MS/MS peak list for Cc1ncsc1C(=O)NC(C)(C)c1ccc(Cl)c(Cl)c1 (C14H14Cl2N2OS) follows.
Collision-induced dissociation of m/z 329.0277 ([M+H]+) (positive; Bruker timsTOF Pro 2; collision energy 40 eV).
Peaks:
large (over 30%)	100.022 [C4H6NS+]	143.028 [C5H7N2OS+]
medium (5 to 30%)	126.001 [C5H4NOS+]	73.011
small (up to 5%)	98.006 [C4H4NS+]	158.977
